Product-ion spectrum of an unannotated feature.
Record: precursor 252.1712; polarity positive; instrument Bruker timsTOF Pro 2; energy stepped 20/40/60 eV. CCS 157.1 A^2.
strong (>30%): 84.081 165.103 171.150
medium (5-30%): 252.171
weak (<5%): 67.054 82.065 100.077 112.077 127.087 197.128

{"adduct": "[M+H]+", "formula": "C13H21N3O2", "smiles": "C#CCNC(=O)N1CCCC1CN1CCOCC1"}
